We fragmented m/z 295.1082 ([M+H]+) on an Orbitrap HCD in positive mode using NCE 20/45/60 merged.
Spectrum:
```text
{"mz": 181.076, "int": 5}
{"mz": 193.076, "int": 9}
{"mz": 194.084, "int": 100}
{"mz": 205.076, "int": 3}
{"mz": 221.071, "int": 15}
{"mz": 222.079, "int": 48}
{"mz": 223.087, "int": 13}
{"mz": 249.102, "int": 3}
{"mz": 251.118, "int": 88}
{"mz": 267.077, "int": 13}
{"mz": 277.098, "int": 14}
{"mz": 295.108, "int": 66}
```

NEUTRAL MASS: 294.1004
PRECURSOR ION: C17H15N2O3+
FRAGMENTS: 277.098 C17H13N2O2+, 251.118 C16H15N2O+, 222.079 C14H10N2O+, 221.071 C14H9N2O+, 194.084 C13H10N2+
NEUTRAL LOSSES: H2O (water) to 277.098, CO2 (carbon dioxide) to 251.118, C3H6O2 (C3H6O2 (methyl acetate or propionic acid)) to 221.071
FORMULA: C17H14N2O3
RDBE: 12
CLASS: Quinoline carboxylic acids
GROUPS: carboxylic acid; benzene ring; pyridine
SMILES: CCn1cc(C(=O)O)c(=O)c2ccc(-c3ccncc3)cc21
NAME: Rosoxacin
